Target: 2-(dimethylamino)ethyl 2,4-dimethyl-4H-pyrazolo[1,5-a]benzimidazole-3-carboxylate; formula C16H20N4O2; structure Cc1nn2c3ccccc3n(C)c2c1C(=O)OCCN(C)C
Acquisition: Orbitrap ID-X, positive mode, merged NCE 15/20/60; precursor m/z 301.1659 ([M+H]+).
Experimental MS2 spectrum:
tall (over 30%):
72.0806 [C4H10N+]	212.0820 [C12H10N3O+]
medium (5 to 30%):
143.0603	171.0553	184.0870 [C11H10N3+]	256.1083 [C14H14N3O2+]	301.1656 [C16H21N4O2+]
short (up to 5%):
44.0495 [C2H6N+]	70.0650 [C4H8N+]	158.0712
